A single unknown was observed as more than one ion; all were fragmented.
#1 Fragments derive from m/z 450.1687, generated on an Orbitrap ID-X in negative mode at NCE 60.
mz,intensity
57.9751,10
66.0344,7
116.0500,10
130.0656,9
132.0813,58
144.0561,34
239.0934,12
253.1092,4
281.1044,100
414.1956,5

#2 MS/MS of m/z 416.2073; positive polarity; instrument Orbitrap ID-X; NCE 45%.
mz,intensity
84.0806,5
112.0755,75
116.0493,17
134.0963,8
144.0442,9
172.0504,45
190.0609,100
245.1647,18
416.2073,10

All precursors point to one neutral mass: 415.1993 from 450.1687 as [M+Cl]-, 415.2000 from 416.2073 as [M+H]+.
Question: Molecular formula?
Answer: C24H25N5O2
Question: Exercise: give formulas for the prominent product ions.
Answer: from the [M+Cl]- precursor, 281.1044 C15H13N4O2-; 239.0934 C13H11N4O-; 144.0561 C8H6N3-; 132.0813 C9H10N-; 116.0500 C8H6N-
Question: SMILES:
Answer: CC1Cc2ccccc2N1C(=O)C1CCN(C(=O)c2cc(-c3ccncc3)n[nH]2)CC1
Question: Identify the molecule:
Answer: 2-METHYL-1-{1-[5-(PYRIDIN-4-YL)-1H-PYRAZOLE-3-CARBONYL]PIPERIDINE-4-CARBONYL}-2,3-DIHYDRO-1H-INDOLE
